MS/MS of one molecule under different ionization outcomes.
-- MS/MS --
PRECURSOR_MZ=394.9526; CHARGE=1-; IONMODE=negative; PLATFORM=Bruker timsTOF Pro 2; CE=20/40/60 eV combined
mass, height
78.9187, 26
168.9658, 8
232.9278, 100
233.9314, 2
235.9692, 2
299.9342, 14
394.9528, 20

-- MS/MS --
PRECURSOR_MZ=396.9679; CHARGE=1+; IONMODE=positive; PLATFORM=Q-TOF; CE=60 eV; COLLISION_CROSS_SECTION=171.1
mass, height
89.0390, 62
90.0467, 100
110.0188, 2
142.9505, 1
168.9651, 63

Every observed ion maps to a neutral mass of 395.9599 from 394.9526 as [M-H]-, 395.9606 from 396.9679 as [M+H]+.
FORMULA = C12H11BrF2N2O4S
FRAGMENTS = from the [M-H]- precursor, 232.9278 C7H6BrO2S-, 168.9658 C7H6Br-, 78.9187 Br-
SMILES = Cc1ccc(Br)cc1S(=O)(=O)Nc1c(OC(F)F)noc1C
